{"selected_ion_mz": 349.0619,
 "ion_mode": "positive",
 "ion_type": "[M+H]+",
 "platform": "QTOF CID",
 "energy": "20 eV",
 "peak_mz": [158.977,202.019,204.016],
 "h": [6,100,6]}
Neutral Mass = 348.0545
Formula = C16H14Cl2N4O
Fragments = 202.019 C9H10Cl2N+; 158.977 C7H5Cl2+
Smiles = CN(Cc1cc(Cl)cc(Cl)c1)Cc1nc(-c2ccccn2)no1
